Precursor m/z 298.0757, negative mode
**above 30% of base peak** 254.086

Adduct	[M-H]-
Candidate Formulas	C13H17NO5S (+0.8 ppm), C11H19F2NO2S2 (+1.5 ppm), C10H18FNO6S (-3.0 ppm), C9H16F2N3O4P (-5.6 ppm), C9H19ClN3O4P (+9.4 ppm); 40 CHNOPSFCl formulas within 10 ppm
Formula	C13H17NO5S
Smiles	COCC1CC(OC)CN1C(=O)c1ccc(C(=O)O)s1
Instrument	Bruker timsTOF Pro 2
Collision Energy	20 eV
Ccs	187.4
